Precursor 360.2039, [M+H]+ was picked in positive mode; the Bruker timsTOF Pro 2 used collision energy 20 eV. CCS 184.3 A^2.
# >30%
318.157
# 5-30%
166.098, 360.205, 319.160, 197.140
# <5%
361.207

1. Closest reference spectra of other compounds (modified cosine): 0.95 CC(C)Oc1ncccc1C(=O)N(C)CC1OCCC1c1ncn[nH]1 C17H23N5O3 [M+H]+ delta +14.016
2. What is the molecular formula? C18H25N5O3
3. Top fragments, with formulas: 318.157 C15H20N5O3+; 197.140 C9H17N4O+; 166.098 C8H12N3O+
4. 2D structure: Cc1n[nH]c(C2CCOC2CN(C)C(=O)c2cccnc2OC(C)C)n1
